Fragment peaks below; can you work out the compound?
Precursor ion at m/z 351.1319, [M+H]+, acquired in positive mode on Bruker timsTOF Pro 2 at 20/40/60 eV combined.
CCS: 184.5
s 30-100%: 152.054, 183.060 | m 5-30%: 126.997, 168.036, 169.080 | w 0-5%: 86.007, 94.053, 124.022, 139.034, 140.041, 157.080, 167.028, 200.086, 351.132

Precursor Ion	C16H23N4OS2+
Formula	C16H22N4OS2
Rdbe	8
Groups	urea, thiazole
Name	3-(5-tert-butyl-1,3-thiazol-2-yl)-1-[1-(1,3-thiazol-2-yl)cyclopentyl]urea
Smiles	CC(C)(C)c1cnc(NC(=O)NC2(c3nccs3)CCCC2)s1
